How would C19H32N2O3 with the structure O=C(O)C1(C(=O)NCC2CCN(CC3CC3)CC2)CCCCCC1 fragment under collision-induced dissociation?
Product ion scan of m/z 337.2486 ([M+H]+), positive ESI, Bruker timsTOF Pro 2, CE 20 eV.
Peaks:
337.2481;14
293.2590;81
169.1702;100
152.1434;9
